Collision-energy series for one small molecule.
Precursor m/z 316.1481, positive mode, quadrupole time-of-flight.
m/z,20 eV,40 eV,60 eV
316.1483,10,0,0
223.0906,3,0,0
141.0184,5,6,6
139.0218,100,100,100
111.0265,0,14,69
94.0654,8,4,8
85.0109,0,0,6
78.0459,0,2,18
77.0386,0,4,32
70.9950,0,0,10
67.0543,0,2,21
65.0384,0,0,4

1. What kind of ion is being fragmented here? [M+H]+
2. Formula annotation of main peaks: 139.0218 C7H7OS+, 111.0265 C6H7S+, 77.0386 C6H5+, 67.0543 C5H7+
3. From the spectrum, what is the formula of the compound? C17H21N3OS
4. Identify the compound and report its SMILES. Cc1cc(C(=O)N2CCN(Cc3cccnc3)CC2)c(C)s1
